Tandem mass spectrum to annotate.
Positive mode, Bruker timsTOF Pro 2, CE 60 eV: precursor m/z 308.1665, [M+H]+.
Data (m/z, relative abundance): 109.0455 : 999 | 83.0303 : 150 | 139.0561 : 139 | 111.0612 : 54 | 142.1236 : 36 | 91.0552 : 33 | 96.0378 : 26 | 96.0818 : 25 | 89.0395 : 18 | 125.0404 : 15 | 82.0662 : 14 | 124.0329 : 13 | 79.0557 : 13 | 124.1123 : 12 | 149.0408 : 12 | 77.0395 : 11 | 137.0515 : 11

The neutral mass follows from [M+H]+ as 308.1665 - 1.0073 = 307.1592 Da.
Searched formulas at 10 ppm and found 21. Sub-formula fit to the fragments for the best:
C17H22FNO3 +2.8 ppm, 99%
C15H19F2N5 -5.3 ppm, 99%
C10H19F2N7O2 +7.8 ppm, 97%
Candidates C17H22FNO3 and C15H19F2N5 explain the spectrum equally; C17H22FNO3 is correct (+2.8 ppm, RDBE 7).
Reading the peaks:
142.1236 C8H16NO+, loss of C9H7FO2
139.0561 C8H8FO+, loss of C9H15NO2
111.0612 C7H8F+, loss of C10H15NO3
109.0455 C7H6F+, loss of C10H17NO3; fluorobenzyl
83.0303 C5H4F+, loss of C12H19NO3
Which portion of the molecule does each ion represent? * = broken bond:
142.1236 *N1CCC2(CCCOC2)C1
139.0561 *Cc1cc(F)ccc1OC
111.0612 *Cc1cc(F)ccc1*
109.0455 *Cc1cc(F)ccc1*
Best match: COc1ccc(F)cc1CC(=O)N1CCC2(CCCOC2)C1 [C17H22FNO3]
